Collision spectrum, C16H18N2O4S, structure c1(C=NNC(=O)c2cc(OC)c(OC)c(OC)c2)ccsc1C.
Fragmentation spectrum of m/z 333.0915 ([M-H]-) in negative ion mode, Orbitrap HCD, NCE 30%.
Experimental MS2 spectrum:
- BIG PEAKS (above 30% of base peak): 153.019 180.042 333.091
- MID-SIZE PEAKS (5-30%): 41.998 97.011 102.034 152.047 162.019 164.034 178.050 210.076 221.056 262.066 275.037 290.061 318.067
- SMALL PEAKS (below 5%): 145.026 187.050 247.043 305.085
